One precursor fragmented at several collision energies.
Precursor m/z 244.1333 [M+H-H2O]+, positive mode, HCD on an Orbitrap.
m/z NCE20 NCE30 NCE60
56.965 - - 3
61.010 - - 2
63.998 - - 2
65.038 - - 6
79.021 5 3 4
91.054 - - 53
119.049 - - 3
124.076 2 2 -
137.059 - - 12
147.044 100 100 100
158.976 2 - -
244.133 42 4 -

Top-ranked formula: C15H19NO3
What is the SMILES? CC1(O)CCCN(C(=O)c2ccc3c(c2)CCO3)C1
